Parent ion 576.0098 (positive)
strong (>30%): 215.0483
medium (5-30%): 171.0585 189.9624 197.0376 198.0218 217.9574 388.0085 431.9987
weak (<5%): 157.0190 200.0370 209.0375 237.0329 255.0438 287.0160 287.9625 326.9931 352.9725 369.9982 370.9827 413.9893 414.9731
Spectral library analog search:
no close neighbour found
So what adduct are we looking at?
[M+H]+
So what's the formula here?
C17H17N7O8S4
Annotate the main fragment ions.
431.9987 C14H14N3O7S3+, 370.9827 C13H11N2O5S3+, 217.9574 C6H4NO4S2+, 215.0483 C8H11N2O3S+, 197.0376 C8H9N2O2S+, 189.9624 C5H4NO3S2+, 157.0190 C6H7NO2S+
How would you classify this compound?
Lactams / Beta lactams
Structure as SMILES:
S1C(=C(C(N)=O)C(=O)O)SC1C(=O)NC1(OC)C(=O)N2C(C(=O)O)=C(CSc3nnnn3C)CSC21
Identity:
cefotetan
MS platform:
Orbitrap ID-X
CE:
15% (normalized)
